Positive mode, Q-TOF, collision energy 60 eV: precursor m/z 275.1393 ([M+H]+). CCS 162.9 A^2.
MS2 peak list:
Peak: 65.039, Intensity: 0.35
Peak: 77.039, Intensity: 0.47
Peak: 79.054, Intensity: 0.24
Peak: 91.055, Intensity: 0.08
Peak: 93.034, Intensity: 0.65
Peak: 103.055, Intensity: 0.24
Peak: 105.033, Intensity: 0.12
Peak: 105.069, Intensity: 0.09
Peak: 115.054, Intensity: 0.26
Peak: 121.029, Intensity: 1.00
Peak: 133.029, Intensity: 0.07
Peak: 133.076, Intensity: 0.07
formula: C15H18N2O3
smiles: C=CCOc1ccccc1C(=O)NCC1CCC(=O)N1
